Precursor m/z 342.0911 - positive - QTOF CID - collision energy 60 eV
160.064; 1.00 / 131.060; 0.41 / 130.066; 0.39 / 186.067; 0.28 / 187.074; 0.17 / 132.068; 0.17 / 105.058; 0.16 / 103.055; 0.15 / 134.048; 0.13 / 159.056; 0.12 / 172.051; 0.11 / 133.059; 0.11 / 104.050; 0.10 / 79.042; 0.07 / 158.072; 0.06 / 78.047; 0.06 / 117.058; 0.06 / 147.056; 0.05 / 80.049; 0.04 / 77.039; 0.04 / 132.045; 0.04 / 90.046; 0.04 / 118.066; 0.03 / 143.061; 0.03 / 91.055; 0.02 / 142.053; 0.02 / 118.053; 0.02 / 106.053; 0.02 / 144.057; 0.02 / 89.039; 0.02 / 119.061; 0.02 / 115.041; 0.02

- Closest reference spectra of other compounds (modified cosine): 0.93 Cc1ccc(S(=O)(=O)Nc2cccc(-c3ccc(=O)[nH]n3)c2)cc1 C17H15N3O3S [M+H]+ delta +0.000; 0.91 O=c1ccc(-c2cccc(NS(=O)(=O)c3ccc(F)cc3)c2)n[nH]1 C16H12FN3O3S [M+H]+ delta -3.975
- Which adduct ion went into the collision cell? [M+H]+
- State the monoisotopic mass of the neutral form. 341.0834
- Formula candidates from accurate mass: C17H15N3O3S (+1.2 ppm), C13H19F3NO2PS (+3.5 ppm), C15H20NO4PS (-3.6 ppm); 83 CHNOPSFCl formulas within 10 ppm
- Formula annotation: C17H15N3O3S
- What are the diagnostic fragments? 77.039 = phenyl
- Suggested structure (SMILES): Cc1cccc(S(=O)(=O)Nc2cccc(-c3ccc(=O)[nH]n3)c2)c1
